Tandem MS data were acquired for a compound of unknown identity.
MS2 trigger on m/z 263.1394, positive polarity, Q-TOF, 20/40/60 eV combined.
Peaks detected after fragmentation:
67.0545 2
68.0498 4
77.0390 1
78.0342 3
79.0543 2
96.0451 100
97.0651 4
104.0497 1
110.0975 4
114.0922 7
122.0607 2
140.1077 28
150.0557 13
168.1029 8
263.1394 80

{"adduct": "[M+H]+", "neutral_mass": "262.1317", "fragments": "168.1029 C9H14NO2+, 150.0557 C8H8NO2+, 140.1077 C8H14NO+, 114.0922 C6H12NO+, 96.0451 C5H6NO+", "formula": "C14H18N2O3", "groups": "amide; pyridine", "smiles": "C1N(C(=O)C(C)Oc2cccnc2)CC12CCOC2"}
